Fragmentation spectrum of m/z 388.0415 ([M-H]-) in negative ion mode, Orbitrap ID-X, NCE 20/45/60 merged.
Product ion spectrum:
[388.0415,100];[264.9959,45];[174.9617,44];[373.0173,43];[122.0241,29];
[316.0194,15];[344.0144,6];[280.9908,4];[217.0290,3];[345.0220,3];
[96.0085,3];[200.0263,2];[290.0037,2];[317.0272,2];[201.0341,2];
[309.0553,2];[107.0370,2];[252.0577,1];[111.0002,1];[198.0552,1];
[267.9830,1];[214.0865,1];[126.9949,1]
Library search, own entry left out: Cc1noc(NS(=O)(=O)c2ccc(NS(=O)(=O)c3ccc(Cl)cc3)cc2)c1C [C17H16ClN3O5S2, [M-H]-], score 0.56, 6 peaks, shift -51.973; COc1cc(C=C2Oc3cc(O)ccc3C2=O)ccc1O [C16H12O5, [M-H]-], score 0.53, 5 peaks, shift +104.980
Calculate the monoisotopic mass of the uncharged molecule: 389.0489
Neutral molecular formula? C19H16ClNO4S
What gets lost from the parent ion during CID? CH3 (a methyl radical) to 373.0173
Unsaturation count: 12
Resolved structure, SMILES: c1cc(OC)ccc1Oc1ccc(NS(=O)(=O)c2ccc(Cl)cc2)cc1
